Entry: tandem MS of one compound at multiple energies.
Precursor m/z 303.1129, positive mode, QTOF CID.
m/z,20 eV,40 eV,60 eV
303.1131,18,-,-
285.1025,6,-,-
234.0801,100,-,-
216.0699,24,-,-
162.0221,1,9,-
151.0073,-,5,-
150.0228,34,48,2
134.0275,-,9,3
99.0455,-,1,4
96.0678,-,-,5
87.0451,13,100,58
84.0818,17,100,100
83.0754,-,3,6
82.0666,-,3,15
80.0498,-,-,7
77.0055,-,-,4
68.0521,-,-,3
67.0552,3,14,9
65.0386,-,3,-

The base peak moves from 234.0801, C9H16NO4S+, at the lowest energy to 84.0818, C5H10N+, at the highest.
{"adduct": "[M+H]+", "fragments": "234.0801 C9H16NO4S+, 216.0699 C9H14NO3S+, 150.0228 C4H8NO3S+, 87.0451 C4H7O2+, 84.0818 C5H10N+, 82.0666 C5H8N+, 67.0552 C5H7+", "formula": "C11H18N4O4S", "smiles": "C1(n2ccnn2)CCCN(S(=O)(=O)CCCC(=O)O)C1"}
